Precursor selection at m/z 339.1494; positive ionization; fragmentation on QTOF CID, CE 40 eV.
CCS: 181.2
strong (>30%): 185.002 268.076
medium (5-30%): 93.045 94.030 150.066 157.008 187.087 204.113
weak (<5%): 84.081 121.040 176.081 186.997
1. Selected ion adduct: [M+H]+
2. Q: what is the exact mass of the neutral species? 338.1413
3. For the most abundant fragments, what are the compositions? 268.076 C11H14N3O3S+, 204.113 C11H14N3O+, 187.087 C11H11N2O+, 185.002 C6H5N2O3S+, 157.008 C5H5N2O2S+, 93.045 C5H5N2+
4. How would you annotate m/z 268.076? C11H14N3O3S+
5. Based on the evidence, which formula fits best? C15H22N4O3S
6. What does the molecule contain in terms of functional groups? amide, tertiary amine, sulfonamide, pyridine, piperidine, pyrrolidine
7. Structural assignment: NS(=O)(=O)c1cc(C(=O)N2CCCC(N3CCCC3)C2)ccn1
